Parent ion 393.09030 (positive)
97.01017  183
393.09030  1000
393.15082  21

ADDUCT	[M+H]+
FORMULA	C19H10F2N6O2
GROUPS	benzene ring, pyridine, imidazole, aryl fluoride
SMILES	Fc1ccc(Oc2cc(-c3nc(-c4cnc5cnccn45)no3)ccn2)c(F)c1
INSTRUMENT	Orbitrap ID-X
COLLISION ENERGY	NCE 20%
